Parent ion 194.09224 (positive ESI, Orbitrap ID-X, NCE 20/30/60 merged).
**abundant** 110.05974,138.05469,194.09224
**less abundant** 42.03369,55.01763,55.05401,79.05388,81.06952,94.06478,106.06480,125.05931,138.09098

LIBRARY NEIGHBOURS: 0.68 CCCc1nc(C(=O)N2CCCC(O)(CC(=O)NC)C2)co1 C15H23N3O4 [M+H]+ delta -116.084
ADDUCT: [M+H-H2O]+
NEUTRAL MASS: 211.0957
FORMULA: C9H13N3O3
RDBE: 5
SMILES: c1(C2OCCCC2C(=O)O)cn(C)nn1
